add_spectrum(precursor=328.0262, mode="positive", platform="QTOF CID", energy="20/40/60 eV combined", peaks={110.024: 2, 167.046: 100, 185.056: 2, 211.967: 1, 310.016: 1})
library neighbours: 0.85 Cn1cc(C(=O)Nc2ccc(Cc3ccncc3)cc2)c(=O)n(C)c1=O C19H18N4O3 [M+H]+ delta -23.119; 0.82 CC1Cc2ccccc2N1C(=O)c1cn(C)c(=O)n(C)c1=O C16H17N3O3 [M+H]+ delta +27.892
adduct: [M+H]+
neutral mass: 327.0177
candidate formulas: C10H12Cl2FN3O4 (+0.1 ppm), C13H11Cl2N3O3 (+3.6 ppm), C10H7FN5O5P (+6.2 ppm), C11H4F3N5O4 (-8.0 ppm), C7H11ClF4N3O3P (+8.1 ppm); 92 CHNOPSFCl formulas within 10 ppm
formula: C13H11Cl2N3O3
precursor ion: C13H12Cl2N3O3+
groups: amide, benzene ring, pyrimidine, aryl chloride
smiles: Cn1cc(C(=O)Nc2cccc(Cl)c2Cl)c(=O)n(C)c1=O
name: N-(2,3-dichlorophenyl)-1,3-dimethyl-2,4-dioxo-1,2,3,4-tetrahydropyrimidine-5-carboxamide
